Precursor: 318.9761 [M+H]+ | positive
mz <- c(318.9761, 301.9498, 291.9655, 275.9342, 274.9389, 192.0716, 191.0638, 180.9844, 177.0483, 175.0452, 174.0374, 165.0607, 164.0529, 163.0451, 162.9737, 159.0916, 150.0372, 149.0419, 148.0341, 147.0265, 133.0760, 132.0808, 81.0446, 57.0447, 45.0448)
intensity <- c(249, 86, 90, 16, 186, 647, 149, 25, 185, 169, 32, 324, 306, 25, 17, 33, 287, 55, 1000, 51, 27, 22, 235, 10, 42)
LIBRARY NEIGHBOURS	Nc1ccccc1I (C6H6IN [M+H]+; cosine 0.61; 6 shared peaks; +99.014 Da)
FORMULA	C10H11IN2S
PRECURSOR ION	C10H12IN2S+
NAME	6-(4-iodo-2,5-dimethyl-3-thienyl)-1,6-dihydropyrimidine
SMILES	Cc1sc(C)c(C2C=CNC=N2)c1I
INSTRUMENT	Orbitrap ID-X
COLLISION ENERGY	NCE 30%
